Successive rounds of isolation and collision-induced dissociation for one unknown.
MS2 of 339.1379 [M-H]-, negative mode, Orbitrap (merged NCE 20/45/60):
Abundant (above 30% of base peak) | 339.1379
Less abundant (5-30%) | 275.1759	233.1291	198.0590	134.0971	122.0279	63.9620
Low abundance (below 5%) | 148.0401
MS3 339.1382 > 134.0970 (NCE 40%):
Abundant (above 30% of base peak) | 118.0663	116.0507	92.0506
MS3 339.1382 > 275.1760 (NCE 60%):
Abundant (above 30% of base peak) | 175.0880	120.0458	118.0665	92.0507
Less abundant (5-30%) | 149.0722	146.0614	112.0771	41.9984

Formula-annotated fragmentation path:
C16H23N2O4S- -(C7H11NO4S)-> C9H12N-
Q: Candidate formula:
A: C16H24N2O4S
Q: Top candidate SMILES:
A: CC(C)NS(=O)(=O)c1ccc(C(=O)N2CCC(C)C(O)C2)cc1
Q: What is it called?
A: 4-(3-hydroxy-4-methylpiperidine-1-carbonyl)-N-(propan-2-yl)benzene-1-sulfonamide
